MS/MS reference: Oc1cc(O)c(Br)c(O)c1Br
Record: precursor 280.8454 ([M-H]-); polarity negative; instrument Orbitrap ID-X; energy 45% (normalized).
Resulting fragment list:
49.0078 5
78.9182 100 <Br->
92.9976 8 <C5HO2->
120.9925 12 <C6HO3->
172.9236 7 <C5H2BrO2->
200.9184 5 <C6H2BrO3->
280.8443 3 <C6H3Br2O3->
